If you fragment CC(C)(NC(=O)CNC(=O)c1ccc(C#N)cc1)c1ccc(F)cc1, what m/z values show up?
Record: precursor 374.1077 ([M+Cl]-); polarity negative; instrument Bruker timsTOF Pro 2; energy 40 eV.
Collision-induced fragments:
{"data": [[338.1306, 99, "C19H17FN3O2-"], [235.0888, 100, "C12H12FN2O2-"], [207.0963, 4], [201.0580, 5], [185.0373, 20], [185.0307, 16], [159.0582, 5], [158.0495, 11], [157.0421, 4], [141.0460, 21, "C9H5N2-"], [125.0955, 8], [102.0352, 72, "C7H4N-"], [99.0195, 17, "C3H3N2O2-"]]}
Ion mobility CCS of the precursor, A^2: 268.4
